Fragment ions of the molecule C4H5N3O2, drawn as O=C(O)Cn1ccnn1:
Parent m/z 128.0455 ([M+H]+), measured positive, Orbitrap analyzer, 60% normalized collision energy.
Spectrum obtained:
- ABUNDANT [above 30% of base peak]: 70.0396
- LESS ABUNDANT [5-30%]: 42.0337,54.0336
- LOW ABUNDANCE [below 5%]: 43.0289,83.0474
